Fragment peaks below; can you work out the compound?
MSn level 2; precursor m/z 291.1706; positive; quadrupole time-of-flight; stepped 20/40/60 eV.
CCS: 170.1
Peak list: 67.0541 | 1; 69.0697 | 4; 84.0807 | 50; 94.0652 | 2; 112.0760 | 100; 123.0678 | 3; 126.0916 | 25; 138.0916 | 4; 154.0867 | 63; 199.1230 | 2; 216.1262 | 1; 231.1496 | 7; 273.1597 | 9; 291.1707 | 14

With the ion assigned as [M+H]+, the free molecule has mass 291.1706 - 1.0073 = 290.1633.
Q: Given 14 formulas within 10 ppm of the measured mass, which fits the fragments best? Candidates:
C16H22N2O3 +1.0 ppm, 100%
C9H22N8OS -1.4 ppm, 96%
C10H23N6O2P +4.5 ppm, 100%
C9H19FN8O2 +6.3 ppm, 100%
Parsimony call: C16H22N2O3 (+1.0 ppm, RDBE 7) beats C10H23N6O2P, which covers the fragments equally but needs more heteroatom kinds.
Fragment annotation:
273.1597 C16H21N2O2+, loss of water (H2O)
154.0867 C8H12NO2+, loss of C8H11NO
126.0916 C7H12NO+, loss of C9H11NO2
112.0760 C6H10NO+, loss of C10H13NO2
84.0807 C5H10N+, loss of C11H13NO3; tetrahydropyridinium (piperidine type)
Fragmentation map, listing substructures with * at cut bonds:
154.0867 *C(=O)C1CCCN(C(C)=O)C1
126.0916 *C1CCCN(C(C)=O)C1
84.0807 *C1CCCN(*)C1
Our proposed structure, COc1ccc(C)cc1NC(=O)C1CCCN(C(C)=O)C1, matches the formula C16H22N2O3.
